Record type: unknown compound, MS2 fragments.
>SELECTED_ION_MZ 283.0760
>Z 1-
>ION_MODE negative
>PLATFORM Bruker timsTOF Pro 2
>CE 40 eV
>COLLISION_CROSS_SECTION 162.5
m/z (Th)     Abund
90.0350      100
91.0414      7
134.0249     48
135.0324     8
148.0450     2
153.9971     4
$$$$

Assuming [M-H]-, what neutral mass results? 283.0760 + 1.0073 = 284.0833 Da.
Taking C12H16N2O4S from the 44 candidates at 10 ppm (+0.7 ppm error, RDBE 6).
Interpretation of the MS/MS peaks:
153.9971 C6H4NO2S-, loss of C6H11NO2
135.0324 C7H5NO2-, loss of C5H10NO2S
134.0249 C7H4NO2-, loss of C5H11NO2S
90.0350 C6H4N-, loss of C6H11NO4S
The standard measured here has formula C12H16N2O4S and structure O=C(O)c1cccc(NS(=O)(=O)N2CCCCC2)c1.
